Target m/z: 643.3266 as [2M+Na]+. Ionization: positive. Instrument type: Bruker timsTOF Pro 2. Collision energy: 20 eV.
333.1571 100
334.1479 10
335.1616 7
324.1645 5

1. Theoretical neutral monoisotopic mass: 310.1681
2. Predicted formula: C19H22N2O2
3. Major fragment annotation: 333.1571 C19H22N2NaO2+
